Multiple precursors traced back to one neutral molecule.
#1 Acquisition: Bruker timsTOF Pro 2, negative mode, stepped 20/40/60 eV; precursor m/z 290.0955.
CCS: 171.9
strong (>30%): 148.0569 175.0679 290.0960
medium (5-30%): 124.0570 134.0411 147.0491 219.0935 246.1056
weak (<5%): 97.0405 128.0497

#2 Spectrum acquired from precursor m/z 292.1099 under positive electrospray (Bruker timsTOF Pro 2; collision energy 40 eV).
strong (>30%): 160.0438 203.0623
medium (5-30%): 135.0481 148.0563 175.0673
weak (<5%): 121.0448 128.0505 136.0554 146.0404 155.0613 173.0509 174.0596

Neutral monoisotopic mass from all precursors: 291.1028 from 290.0955 as [M-H]-, 291.1026 from 292.1099 as [M+H]+.
formula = C14H14FN3O3
fragments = from the [M+H]+ precursor, 203.0623 C11H8FN2O+, 175.0673 C10H8FN2+, 160.0438 C9H5FN2+, 146.0404 C9H5FN+
smiles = Cc1cc(F)ccc1-n1ccc(C(=O)N(C)CC(=O)O)n1
name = 2-{1-[1-(4-fluoro-2-methylphenyl)-1H-pyrazol-3-yl]-N-methylformamido}acetic acid
